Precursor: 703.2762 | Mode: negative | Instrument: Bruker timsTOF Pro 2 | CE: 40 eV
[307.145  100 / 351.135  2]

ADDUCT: [2M-H]-
FORMULA: C20H20N2O4
SMILES: CC(NC(=O)c1ccc2c(c1)CCCC(=O)N2)(C(=O)O)c1ccccc1
